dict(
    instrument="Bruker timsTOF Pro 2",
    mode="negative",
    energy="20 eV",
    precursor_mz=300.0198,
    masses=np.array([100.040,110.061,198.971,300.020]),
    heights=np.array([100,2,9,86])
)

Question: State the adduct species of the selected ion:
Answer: [M-H]-
Question: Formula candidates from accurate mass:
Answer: C13H13Cl2NO3 (-0.6 ppm), C7H13ClF4NO3P (+4.3 ppm), C9H9Cl2N7O (+8.3 ppm); 61 CHNOPSFCl formulas within 10 ppm
Question: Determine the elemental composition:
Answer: C13H13Cl2NO3
Question: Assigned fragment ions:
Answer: 198.971 C9H5Cl2O-, 100.040 C4H6NO2-
Question: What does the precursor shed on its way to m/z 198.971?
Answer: C4H7NO2
Question: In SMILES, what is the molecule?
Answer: O=C(CCc1cccc(Cl)c1Cl)NC1(C(=O)O)CC1
